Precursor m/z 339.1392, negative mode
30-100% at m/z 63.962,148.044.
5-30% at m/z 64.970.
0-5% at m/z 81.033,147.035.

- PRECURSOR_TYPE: [M-H]-
- Formula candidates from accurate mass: C14H18F2N6O2 (+1.6 ppm), C16H24N2O4S (+2.3 ppm), C21H21FO3 (-2.9 ppm), C13H23ClF2N4O2 (-3.8 ppm), C16H25ClN4S (-7.0 ppm); 60 CHNOPSFCl formulas within 10 ppm
- Provide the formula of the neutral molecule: C16H24N2O4S
- Fragment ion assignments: 148.044 C5H10NO2S-; 81.033 C5H5O-; 64.970 HO2S-; 63.962 O2S-
- Tentative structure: C1CCCC1NS(=O)(=O)C1CCCN(C(=O)c2ccc(C)o2)C1
- MS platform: Bruker timsTOF Pro 2
- Which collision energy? 40 eV
- CCS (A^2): 181.9
